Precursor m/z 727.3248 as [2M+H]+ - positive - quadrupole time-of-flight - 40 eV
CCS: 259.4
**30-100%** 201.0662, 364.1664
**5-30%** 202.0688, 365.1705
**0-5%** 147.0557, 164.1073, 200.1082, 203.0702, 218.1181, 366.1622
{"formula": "C21H21N3O3", "precursor_ion": "C42H43N6O6+", "fragments": "364.1664 C21H22N3O3+; 218.1181 C13H16NO2+; 201.0662 C11H9N2O2+", "smiles": "C1(C)(C)Cc2cccc(NC(=O)CCn3cnc4ccccc4c3=O)c2O1", "name": "N-(2,2-dimethyl-2,3-dihydro-1-benzofuran-7-yl)-3-(4-oxo-3,4-dihydroquinazolin-3-yl)propanamide"}
